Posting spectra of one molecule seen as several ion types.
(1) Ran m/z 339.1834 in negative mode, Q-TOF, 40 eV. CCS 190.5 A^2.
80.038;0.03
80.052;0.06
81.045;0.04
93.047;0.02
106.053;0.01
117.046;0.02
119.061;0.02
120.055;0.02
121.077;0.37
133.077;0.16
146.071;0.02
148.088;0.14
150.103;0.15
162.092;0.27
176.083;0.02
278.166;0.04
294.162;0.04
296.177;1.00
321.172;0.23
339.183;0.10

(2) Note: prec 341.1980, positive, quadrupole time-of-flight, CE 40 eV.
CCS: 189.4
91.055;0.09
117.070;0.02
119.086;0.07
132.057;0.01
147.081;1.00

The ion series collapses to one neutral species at 340.1907 from 339.1834 as [M-H]-; 340.1907 from 341.1980 as [M+H]+.
- Elemental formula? C19H24N4O2
- What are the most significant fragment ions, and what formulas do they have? from the [M+H]+ precursor, 147.081 C10H11O+; 119.086 C9H11+; 91.055 C7H7+
- Identify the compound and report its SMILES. N1(C(=O)c2ccc(C(C)C)cc2)CCCC(c2cc(C(N)=O)[nH]n2)C1
